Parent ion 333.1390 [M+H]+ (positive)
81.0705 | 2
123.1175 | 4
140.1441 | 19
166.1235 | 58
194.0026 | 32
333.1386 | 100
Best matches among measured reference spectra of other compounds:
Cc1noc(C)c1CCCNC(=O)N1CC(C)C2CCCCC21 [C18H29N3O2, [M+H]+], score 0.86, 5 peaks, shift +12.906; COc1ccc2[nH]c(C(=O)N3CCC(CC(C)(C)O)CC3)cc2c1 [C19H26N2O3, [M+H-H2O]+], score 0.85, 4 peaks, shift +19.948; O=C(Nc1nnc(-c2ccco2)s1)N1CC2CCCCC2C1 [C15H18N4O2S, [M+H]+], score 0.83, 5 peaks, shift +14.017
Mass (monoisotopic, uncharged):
332.1307
Formula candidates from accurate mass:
C16H20N4O2S (+3.1 ppm), C11H26FN2O4PS (-5.3 ppm), C13H26F2O3S2 (+7.8 ppm); 64 CHNOPSFCl formulas within 10 ppm
Suggest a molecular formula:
C16H20N4O2S
What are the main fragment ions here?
194.0026 C7H4N3O2S+, 166.1235 C10H16NO+, 140.1441 C9H18N+
Connectivity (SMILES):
CC1CC2CCCCC2N1C(=O)Nc1nnc(-c2ccco2)s1
MS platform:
Bruker timsTOF Pro 2
Energy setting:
20 eV
CCS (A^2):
179.9
